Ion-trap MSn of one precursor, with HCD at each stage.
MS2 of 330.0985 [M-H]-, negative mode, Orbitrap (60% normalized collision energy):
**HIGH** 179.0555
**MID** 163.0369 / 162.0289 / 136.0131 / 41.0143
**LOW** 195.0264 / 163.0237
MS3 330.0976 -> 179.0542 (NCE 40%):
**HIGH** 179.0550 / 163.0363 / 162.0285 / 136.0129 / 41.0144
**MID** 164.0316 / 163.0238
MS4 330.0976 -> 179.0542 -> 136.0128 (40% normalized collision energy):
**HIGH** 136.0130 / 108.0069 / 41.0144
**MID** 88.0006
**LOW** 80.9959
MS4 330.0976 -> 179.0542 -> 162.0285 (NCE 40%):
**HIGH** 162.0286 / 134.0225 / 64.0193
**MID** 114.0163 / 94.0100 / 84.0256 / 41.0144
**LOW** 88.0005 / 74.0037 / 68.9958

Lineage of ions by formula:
C13H12F4N5O- -(C8H6FNO)-> C5H6F3N4- -(C2H5N)-> C3HF3N3-
C13H12F4N5O- -(C8H6FNO)-> C5H6F3N4- -(H3N)-> C5H3F3N3-
Q: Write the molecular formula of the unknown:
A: C13H13F4N5O
Q: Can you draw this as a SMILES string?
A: c1cc(C)c(F)c(NC(=O)NC(C)c2nc(C(F)(F)F)n[nH]2)c1
